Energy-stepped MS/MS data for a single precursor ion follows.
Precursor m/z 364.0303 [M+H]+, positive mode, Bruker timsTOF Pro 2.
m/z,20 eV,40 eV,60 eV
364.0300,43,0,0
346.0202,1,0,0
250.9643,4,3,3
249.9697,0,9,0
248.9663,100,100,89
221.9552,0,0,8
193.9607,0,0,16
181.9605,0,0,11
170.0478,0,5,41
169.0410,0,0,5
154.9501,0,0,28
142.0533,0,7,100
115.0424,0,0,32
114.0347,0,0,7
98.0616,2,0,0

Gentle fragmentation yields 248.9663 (C10H6BrN2O+) as the main ion, while stronger fragmentation makes 142.0533 (C9H6N2+) the main ion.
Formula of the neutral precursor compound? C15H14BrN3O3
Structure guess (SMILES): C(=O)(O)C1CCN(C(=O)c2cnn(-c3cccc(Br)c3)c2)C1
